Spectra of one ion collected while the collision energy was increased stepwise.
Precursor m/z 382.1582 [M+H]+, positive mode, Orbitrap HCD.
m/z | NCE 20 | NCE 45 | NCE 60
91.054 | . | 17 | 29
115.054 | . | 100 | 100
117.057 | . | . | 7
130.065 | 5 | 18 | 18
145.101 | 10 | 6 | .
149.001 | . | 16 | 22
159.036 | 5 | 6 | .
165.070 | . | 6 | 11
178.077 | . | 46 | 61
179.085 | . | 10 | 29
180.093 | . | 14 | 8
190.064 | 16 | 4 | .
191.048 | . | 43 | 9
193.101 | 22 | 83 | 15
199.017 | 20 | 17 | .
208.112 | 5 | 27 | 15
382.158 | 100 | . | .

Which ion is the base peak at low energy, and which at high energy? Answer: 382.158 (C21H24N3O2S+) and 115.054 (C9H7+), respectively.
Q: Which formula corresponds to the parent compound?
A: C21H23N3O2S
Q: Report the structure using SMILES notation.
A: CC(C)n1cnc(S(=O)(=O)N2Cc3ccccc3C(c3ccccc3)C2)c1
Q: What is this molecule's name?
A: 4-phenyl-2-{[1-(propan-2-yl)-1H-imidazol-4-yl]sulfonyl}-1,2,3,4-tetrahydroisoquinoline
